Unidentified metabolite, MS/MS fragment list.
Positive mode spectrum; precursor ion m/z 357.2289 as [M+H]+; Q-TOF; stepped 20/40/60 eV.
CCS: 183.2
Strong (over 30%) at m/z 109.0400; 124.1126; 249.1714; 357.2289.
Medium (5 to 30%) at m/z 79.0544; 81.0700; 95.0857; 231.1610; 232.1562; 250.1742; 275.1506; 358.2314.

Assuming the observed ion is [M+H]+, M is 357.2289 - 1.0073 = 356.2216 Da.
Considering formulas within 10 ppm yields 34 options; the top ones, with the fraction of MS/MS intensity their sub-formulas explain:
C20H28N4O2 +1.1 ppm, 82%
C17H29FN4O3 -2.1 ppm, 74%
C13H25FN10O +5.4 ppm, 84%
Result: C20H28N4O2 (+1.1 ppm, RDBE 9). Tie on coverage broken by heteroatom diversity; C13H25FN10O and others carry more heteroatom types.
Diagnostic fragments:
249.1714 C13H21N4O+, loss of C7H8O
231.1610 C13H19N4+, loss of C7H10O2
124.1126 C8H14N+, loss of C12H15N3O2
109.0400 C5H5N2O+, loss of C15H24N2O
95.0857 C7H11+, loss of C13H18N4O2
81.0700 C6H9+, loss of C14H20N4O2
79.0544 C6H7+, loss of C14H22N4O2
Portions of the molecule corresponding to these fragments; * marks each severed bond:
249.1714 *N1CC2CCCC(NC(=O)c3ccn(C)n3)C2C1
124.1126 *C1CCCC2CN(*)CC12
109.0400 *C(=O)c1ccn(C)n1
81.0700 *C1CC12CCC2
So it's Cn1ccc(C(=O)NC2CCCC3CN(C(=O)C4CC45CCC5)CC32)n1, which fits C20H28N4O2.
